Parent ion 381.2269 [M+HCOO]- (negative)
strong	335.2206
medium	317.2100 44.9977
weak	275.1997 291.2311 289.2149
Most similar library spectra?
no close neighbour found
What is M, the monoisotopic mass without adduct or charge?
336.2301
Formulas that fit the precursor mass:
C15H33ClN4O2 (-1.5 ppm), C16H28N6O2 (+3.9 ppm), C20H32O4 (-4.1 ppm); 8 CHNOPSFCl formulas within 5 ppm
Proposed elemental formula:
C20H32O4
Looking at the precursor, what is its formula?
C21H33O6-
Major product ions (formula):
335.2206 C20H31O4-; 317.2100 C20H29O3-; 44.9977 CHO2-
Losses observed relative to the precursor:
CH2O2 (formic acid from the adduct) to 335.2206
What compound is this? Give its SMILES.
C=C1CCC2C(C)(C(=O)O)CCCC2(C)C1CCC(C)CC(=O)O
Can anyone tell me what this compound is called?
Dihydroagathic acid
Known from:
Pinus sylvestris, Pinus merkusii, Pinus nigra, Juniperus formosana and others
Which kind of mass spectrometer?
Orbitrap ID-X
Which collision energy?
NCE 60%
